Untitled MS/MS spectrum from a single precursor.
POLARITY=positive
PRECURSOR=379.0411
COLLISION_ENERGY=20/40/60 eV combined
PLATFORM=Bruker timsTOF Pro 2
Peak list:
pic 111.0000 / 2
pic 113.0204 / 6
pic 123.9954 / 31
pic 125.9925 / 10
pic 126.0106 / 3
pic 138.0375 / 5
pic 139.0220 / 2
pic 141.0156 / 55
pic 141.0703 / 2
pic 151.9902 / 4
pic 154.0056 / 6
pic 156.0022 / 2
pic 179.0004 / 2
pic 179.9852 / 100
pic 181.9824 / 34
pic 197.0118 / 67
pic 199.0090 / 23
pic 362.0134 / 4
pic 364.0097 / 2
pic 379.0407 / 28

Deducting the [M+H]+ adduct from the precursor gives 379.0411 - 1.0073 = 378.0338 Da.
formula_candidates=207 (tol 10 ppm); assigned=C16H9ClF2N4O3; error=+1.8 ppm; rdbe=13
Observed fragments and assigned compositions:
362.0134 C16H7ClF2N3O3+, loss of ammonia (H3N)
179.9852 C8H3ClNO2+, loss of C8H7F2N3O
154.0056 C7H5ClNO+, loss of C9H5F2N3O2
126.0106 C6H5ClN+, loss of C10H5F2N3O3
113.0204 C6H3F2+, loss of C10H7ClN4O3
Structural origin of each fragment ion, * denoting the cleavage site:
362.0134 *C(=O)c1ccc(NC(=O)c2noc(-c3cc(F)ccc3F)n2)cc1Cl
179.9852 *C(=O)Nc1ccc(C(*)=O)c(Cl)c1
154.0056 *c1ccc(C(N)=O)c(Cl)c1
126.0106 *Nc1ccc(*)c(Cl)c1
Match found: C16H9ClF2N4O3 / NC(=O)c1ccc(NC(=O)c2noc(-c3cc(F)ccc3F)n2)cc1Cl
